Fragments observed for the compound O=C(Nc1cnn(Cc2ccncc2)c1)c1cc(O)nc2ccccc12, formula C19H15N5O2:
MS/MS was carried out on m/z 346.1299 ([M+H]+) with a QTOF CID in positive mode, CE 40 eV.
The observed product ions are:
80.050(0.91)
92.050(1.00)
93.057(0.72)
96.056(0.11)
97.039(0.11)
116.050(0.87)
119.060(0.19)
131.061(0.23)
144.045(0.80)
158.071(0.73)
172.040(0.83)
173.083(0.23)
174.090(0.60)
212.084(0.14)
235.087(0.14)
239.094(0.11)
240.077(0.24)
267.087(0.40)
301.108(0.10)
346.129(0.27)
CCS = 179.3
